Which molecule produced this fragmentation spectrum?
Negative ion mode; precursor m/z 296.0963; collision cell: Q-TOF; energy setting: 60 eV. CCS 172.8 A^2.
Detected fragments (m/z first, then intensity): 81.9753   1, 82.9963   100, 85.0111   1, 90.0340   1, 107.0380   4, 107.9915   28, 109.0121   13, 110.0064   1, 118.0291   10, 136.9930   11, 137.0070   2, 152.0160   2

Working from [M-H]-: M = 296.0963 + 1.0073 = 297.1036 Da.
formula_candidates=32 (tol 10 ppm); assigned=C14H19NO4S; error=+0.3 ppm; rdbe=6
Peak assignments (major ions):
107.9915 C5H2NS-, loss of C9H16O4
107.0380 C6H5NO-, loss of C8H13O3S
82.9963 C4H3S-, loss of C10H15NO4
Pieces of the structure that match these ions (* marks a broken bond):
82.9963 *c1ccsc1
What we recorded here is 3-ethoxy-2,2-dimethyl-1-(thiophene-3-amido)cyclobutane-1-carboxylic acid, with formula C14H19NO4S and SMILES CCOC1CC(NC(=O)c2ccsc2)(C(=O)O)C1(C)C.
